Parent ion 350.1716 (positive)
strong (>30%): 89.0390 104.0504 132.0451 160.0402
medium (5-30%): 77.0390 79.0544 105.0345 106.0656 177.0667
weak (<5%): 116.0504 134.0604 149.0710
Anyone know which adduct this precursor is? [M+H]+
Candidate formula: C17H23N3O5
Translate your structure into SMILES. NC(=O)NCc1ccc(C(=O)N(CCC(=O)O)CC2CCCO2)cc1
Instrument: Bruker timsTOF Pro 2
Energy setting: 60 eV
Collision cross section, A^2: 180.2
